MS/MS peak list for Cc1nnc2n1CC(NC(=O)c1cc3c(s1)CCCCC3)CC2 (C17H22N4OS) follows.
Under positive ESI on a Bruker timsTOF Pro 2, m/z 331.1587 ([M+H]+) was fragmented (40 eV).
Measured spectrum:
179.053 → 100.0 = C10H11OS+
136.088 → 27.8 = C7H10N3+
154.098 → 19.1
331.159 → 6.7 = C17H23N4OS+
181.050 → 5.3
178.069 → 3.3 = C10H12NS+
110.072 → 2.5 = C5H8N3+
Collision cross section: 185.4
